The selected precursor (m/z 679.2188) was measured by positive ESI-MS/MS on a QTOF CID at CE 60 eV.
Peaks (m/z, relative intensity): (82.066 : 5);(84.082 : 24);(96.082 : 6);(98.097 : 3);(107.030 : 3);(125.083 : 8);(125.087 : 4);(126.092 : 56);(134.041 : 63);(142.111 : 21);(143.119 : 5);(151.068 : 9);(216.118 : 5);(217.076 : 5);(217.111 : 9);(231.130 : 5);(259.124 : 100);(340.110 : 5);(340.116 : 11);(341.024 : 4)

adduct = [2M+H]+
formula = C15H18FN3O3S
diagnostic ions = 84.082 = tetrahydropyridinium (piperidine type)
groups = lactam; nitrile; sulfonamide; benzene ring; aryl fluoride
smiles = CC1(C)NC(=O)CCC1NS(=O)(=O)Cc1ccc(F)cc1C#N
